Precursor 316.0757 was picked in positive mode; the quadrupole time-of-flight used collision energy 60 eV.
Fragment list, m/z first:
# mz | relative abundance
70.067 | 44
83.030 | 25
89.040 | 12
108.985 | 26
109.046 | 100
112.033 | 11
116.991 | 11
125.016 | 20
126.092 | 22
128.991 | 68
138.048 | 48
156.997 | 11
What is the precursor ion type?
[M+H]+
Top-ranked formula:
C14H15ClFNO4
Connectivity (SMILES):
CC(Oc1ccc(F)cc1Cl)C(=O)N1CCCC1C(=O)O
Which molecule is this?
(2R)-1-[2-(2-chloro-4-fluorophenoxy)propanoyl]pyrrolidine-2-carboxylic acid
